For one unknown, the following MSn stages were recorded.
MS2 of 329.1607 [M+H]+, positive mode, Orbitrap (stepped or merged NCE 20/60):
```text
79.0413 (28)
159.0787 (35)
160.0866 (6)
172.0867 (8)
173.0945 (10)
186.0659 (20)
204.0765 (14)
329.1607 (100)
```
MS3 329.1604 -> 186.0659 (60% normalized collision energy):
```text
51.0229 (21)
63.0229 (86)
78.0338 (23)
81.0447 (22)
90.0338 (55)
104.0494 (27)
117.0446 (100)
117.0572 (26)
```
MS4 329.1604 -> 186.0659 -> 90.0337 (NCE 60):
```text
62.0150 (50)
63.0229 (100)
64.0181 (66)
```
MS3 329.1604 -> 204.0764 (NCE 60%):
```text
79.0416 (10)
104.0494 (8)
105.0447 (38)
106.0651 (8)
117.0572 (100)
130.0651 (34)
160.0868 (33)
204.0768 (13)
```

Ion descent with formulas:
C17H21N4O3+ -(C7H13NO2)-> C10H8N3O+ -(C4H4N2O)-> C6H4N+
C17H21N4O3+ -(C7H11NO)-> C10H10N3O2+
1. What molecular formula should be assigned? C17H20N4O3
2. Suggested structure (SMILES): Cn1nc(-c2ccncc2)cc1C(=O)N1CCCCC1CC(=O)O
